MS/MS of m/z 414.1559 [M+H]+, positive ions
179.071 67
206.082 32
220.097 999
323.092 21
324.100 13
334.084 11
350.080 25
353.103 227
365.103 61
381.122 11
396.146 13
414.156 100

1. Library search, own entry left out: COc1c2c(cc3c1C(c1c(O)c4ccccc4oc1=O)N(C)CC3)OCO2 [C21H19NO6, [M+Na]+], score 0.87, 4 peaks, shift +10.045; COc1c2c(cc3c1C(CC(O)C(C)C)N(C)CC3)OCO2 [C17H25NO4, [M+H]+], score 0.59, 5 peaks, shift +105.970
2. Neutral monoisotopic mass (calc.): 413.1475
3. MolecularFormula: C22H23NO7
4. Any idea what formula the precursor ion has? C22H24NO7+
5. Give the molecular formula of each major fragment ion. 353.103 C20H17O6+, 220.097 C12H14NO3+, 179.071 C10H11O3+
6. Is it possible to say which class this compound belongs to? Alkaloids and derivatives / Phthalide isoquinolines
7. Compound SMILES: COc1ccc2c(c1OC)C(=O)OC2C1c2c(cc3c(c2OC)OCO3)CCN1C
8. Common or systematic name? Gnoscopine
9. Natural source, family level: Papaveraceae
10. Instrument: Orbitrap ID-X
11. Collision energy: 30% (normalized)
